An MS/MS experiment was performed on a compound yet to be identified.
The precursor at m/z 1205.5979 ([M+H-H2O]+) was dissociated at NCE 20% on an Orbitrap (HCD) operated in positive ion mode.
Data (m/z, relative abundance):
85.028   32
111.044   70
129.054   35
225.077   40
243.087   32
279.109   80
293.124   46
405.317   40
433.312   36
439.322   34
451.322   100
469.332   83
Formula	C58H94O27
Np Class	Terpenoids / Triterpenoids / Oleanane triterpenoids
Smiles	CC1OC(OC2C(O)COC(OC3C(C)OC(OC4C(OC(=O)C56CCC(C)(C)CC5C5=CCC7C8(C)CC(O)C(OC9OC(CO)C(O)C(O)C9O)C(C)(CO)C8C(O)CC7(C)C5(C)CC6)OCC(O)C4O)C(O)C3O)C2O)C(O)C(O)C1O
Name	Mi-saponin A
